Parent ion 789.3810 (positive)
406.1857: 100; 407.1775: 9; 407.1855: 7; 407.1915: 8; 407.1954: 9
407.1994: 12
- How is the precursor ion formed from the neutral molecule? [2M+Na]+
- Which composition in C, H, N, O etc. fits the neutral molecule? C20H25N5O3
- Instrument: Bruker timsTOF Pro 2
- Collision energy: 60 eV
- Collision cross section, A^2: 274.0
